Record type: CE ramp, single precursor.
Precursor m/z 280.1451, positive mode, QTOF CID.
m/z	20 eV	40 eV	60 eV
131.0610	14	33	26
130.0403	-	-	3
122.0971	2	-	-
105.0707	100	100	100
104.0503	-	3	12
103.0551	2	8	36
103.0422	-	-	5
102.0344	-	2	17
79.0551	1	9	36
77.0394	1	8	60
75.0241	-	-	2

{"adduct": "[M+H]+", "fragments": "131.0610 C8H7N2+; 105.0707 C8H9+; 104.0503 C7H6N+; 103.0551 C8H7+; 102.0344 C7H4N+; 79.0551 C6H7+; 77.0394 C6H5+", "formula": "C17H17N3O", "smiles": "Cc1cccc(CNC(=O)CNc2ccc(C#N)cc2)c1"}
